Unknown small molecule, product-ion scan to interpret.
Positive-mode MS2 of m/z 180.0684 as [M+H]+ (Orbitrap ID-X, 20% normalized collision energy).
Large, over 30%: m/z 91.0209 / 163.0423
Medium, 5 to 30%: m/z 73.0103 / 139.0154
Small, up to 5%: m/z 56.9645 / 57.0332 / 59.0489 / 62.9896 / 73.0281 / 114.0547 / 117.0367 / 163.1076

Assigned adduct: [M+H]+. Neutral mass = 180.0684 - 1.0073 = 179.0611 Da.
Neutral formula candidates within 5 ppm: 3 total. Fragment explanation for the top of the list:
C7H6FN5 +2.2 ppm, 0%
C6H13NO3S -2.7 ppm, 92%
C4H7F2N5O -4.1 ppm, 33%
Peak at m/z 91.0209: consistent with C3H7OS+ from C6H13NO3S, impossible for C4H7F2N5O.
best_formula=C6H13NO3S ppm_error=-2.7 rdbe=1
Formulas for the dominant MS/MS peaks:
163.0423 C6H11O3S+, loss of ammonia (H3N)
91.0209 C3H7OS+, loss of C3H7NO2
73.0103 C3H5S+, loss of C3H9NO3
59.0489 C3H7O+, loss of C3H7NO2S
Bond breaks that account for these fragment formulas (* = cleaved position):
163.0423 *C(CSCCCO)C(=O)O
91.0209 *SCCCO
59.0489 *CCCO
Compound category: Carboxylic acids and derivatives / Amino acids, peptides, and analogues
Conclusion: Fudosteine, C6H13NO3S, NC(CSCCCO)C(=O)O.
